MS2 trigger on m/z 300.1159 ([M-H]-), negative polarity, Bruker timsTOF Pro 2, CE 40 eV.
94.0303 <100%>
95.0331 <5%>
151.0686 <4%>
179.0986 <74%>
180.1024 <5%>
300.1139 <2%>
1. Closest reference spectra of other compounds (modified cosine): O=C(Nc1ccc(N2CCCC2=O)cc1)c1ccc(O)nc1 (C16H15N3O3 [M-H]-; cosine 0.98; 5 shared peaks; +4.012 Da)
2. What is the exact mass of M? 301.1227
3. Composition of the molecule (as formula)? C16H16FN3O2
4. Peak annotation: 179.0986 C10H12FN2-; 151.0686 C8H8FN2-; 94.0303 C5H4NO-
5. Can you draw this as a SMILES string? O=C(Nc1cc(F)cc(N2CCCC2)c1)c1ccc(O)nc1
